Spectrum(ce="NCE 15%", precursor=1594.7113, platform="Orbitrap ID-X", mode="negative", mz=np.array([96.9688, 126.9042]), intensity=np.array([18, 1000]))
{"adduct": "[M+HCOO]-", "neutral_mass": "1549.7133", "formula": "C35H44I6N6O15", "class": "Benzoic acids and derivatives", "smiles": "CC(=O)N(CC(O)CN(C(C)=O)c1c(I)c(C(=O)NCC(O)CO)c(I)c(C(=O)NCC(O)CO)c1I)c1c(I)c(C(=O)NCC(O)CO)c(I)c(C(=O)NCC(O)CO)c1I", "name": "iodixanol"}
